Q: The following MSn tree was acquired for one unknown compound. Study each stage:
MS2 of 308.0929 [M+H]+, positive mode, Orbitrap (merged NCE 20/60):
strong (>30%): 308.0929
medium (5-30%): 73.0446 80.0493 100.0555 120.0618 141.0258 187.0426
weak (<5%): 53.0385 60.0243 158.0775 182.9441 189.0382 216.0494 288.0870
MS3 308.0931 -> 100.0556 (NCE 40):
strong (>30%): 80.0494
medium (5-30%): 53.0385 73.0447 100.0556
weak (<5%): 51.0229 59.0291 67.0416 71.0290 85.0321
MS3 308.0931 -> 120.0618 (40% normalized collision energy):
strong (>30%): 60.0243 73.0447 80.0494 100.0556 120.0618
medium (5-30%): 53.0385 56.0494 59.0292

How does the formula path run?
C11H11F5N5+ -(C6H4F4N4)-> C5H7FN+
C11H11F5N5+ -(C6H3F3N4)-> C5H8F2N+
1. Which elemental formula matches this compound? C11H10F5N5
2. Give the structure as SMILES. FC1(F)CCN(c2ccc3nnc(C(F)(F)F)n3n2)CC1
3. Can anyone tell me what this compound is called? 4,4-difluoro-1-[3-(trifluoromethyl)-[1,2,4]triazolo[4,3-b]pyridazin-6-yl]piperidine
